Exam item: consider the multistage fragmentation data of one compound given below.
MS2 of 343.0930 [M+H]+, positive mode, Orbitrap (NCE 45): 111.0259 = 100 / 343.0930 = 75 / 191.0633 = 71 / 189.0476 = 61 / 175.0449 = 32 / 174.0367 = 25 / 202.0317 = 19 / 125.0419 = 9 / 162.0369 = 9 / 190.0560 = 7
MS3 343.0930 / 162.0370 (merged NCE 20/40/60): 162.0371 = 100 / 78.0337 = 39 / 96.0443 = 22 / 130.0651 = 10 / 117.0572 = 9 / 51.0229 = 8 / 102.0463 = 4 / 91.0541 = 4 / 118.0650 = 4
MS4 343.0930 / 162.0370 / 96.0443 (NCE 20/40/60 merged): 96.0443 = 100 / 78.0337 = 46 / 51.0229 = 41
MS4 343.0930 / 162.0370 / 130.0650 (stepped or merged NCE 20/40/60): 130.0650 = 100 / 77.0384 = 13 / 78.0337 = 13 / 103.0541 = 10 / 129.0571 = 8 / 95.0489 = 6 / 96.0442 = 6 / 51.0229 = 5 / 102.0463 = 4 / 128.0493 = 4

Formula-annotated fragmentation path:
C18H19N2OS2+, minus C9H11NOS gives C9H8NS+, minus S gives C9H8N+
Formula: C18H18N2OS2
Smiles: Cc1ccsc1CCC(=O)NCc1ccnc(-c2ccsc2)c1
